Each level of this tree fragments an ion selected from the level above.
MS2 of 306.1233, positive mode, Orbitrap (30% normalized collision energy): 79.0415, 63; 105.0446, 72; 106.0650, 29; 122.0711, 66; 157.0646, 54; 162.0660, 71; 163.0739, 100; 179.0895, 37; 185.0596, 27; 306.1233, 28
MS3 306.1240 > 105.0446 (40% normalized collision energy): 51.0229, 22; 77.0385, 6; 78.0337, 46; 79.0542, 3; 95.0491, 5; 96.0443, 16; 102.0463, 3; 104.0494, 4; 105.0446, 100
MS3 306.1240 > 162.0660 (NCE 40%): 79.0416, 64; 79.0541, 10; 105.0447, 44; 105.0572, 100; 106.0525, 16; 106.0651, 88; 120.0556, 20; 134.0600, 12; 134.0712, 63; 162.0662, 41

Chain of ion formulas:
C18H16N3O2+ -(C12H11NO2)-> C6H5N2+
C18H16N3O2+ -(C10H8O)-> C8H8N3O+
1. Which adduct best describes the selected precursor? [M+H]+
2. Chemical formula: C18H15N3O2
3. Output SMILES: O=C(COc1cccc2ccccc12)NN=Cc1cccnc1
4. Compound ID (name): 2-(1-Naphthyloxy)-N'-(3-pyridylmethylene)acethydrazide
